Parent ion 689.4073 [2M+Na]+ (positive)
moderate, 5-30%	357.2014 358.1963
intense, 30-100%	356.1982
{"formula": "C15H31N3O3S", "instrument": "Bruker timsTOF Pro 2", "collision_energy": "20/40/60 eV combined", "ccs": "250.3"}
